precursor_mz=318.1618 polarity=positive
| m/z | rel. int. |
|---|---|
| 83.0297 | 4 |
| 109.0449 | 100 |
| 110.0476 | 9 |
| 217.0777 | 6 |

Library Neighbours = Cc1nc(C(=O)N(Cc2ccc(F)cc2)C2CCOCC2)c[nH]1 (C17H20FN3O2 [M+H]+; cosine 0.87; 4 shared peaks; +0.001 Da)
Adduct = [M+H]+
Formula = C17H20FN3O2
Smiles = Cc1cc(C(=O)N(Cc2cccc(F)c2)CC2CCCO2)[nH]n1
Instrument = Bruker timsTOF Pro 2
Collision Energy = 40 eV
Ccs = 173.6
